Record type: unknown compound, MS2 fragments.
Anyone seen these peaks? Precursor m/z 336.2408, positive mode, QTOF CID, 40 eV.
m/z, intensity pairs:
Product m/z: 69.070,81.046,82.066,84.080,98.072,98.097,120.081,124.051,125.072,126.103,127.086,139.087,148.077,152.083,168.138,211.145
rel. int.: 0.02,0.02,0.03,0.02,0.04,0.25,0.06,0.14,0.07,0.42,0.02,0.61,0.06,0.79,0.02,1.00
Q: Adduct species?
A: [M+H]+
Q: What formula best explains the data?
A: C17H29N5O2
Q: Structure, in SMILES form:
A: C1CC(NC(=O)Nc2cc(CC)nn2C)CCN1CC1CCOC1
